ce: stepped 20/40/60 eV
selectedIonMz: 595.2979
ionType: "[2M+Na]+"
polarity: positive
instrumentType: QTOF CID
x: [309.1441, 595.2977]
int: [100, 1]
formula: C14H18N6O
fragments: 309.1441 C14H18N6NaO+
